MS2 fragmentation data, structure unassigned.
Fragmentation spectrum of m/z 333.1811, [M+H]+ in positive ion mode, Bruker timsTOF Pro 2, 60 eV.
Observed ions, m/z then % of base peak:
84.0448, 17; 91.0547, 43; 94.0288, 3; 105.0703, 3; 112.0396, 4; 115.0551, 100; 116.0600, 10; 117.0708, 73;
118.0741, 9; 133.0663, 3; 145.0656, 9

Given [M+H]+, one obtains M = 333.1811 - 1.0073 = 332.1738 Da.
With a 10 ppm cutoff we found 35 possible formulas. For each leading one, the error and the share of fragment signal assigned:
C18H24N2O4 +0.7 ppm, 100%
C19H20N6 -3.4 ppm, 90%
C16H21FN6O -6.8 ppm, 96%
C14H20N8O2 +8.7 ppm, 100%
C18H25ClN4 -8.9 ppm, 91%
While C18H24N2O4 and C14H20N8O2 explain an equal share of the peaks, the assignment goes to C18H24N2O4 (+0.7 ppm, RDBE 8).
Taking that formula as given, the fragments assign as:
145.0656 C10H9O+, loss of C8H16N2O3
133.0663 C9H9O+, loss of C9H16N2O3
117.0708 C9H9+, loss of C9H16N2O4
115.0551 C9H7+, loss of C9H18N2O4
112.0396 C5H6NO2+, loss of C13H19NO2
91.0547 C7H7+, loss of C11H18N2O4; benzyl/tropylium
84.0448 C4H6NO+, loss of C14H19NO3
Substructures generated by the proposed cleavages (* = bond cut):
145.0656 *CC(Cc1ccccc1)C(*)=O
133.0663 *C(=O)C(*)Cc1ccccc1
117.0708 *CC(*)Cc1ccccc1
115.0551 *CC(*)Cc1ccccc1
ID: C(CNC(=O)C1CC(=O)N(C(C)C)C1)(Cc1ccccc1)C(=O)O  FORMULA: C18H24N2O4
